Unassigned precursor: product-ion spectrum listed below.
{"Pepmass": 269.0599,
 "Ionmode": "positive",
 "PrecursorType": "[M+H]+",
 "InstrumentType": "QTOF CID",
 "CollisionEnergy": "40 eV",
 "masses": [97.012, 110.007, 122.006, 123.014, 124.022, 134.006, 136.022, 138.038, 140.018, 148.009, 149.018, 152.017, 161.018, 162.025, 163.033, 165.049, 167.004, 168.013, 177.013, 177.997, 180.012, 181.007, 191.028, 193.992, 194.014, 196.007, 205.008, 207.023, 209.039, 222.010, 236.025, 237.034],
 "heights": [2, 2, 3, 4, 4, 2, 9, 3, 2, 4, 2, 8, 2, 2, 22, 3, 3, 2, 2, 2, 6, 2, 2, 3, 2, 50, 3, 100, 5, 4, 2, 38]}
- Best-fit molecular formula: C11H12N2O4S
- Structure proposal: COCc1nc(OC)c2c(C)c(C(=O)O)sc2n1
